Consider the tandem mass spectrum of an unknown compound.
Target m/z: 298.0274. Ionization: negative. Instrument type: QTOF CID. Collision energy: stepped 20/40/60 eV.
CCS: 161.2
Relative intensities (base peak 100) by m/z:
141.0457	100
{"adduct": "[M-H]-", "neutral_mass": "299.0340", "precursor_ion": "C12H7F3N3OS-", "formula": "C12H8F3N3OS", "rdbe": "9", "groups": "thioether, benzene ring, indole, trifluoromethyl", "smiles": "FC(F)(F)CSc1nnc(-c2c[nH]c3ccccc23)o1"}
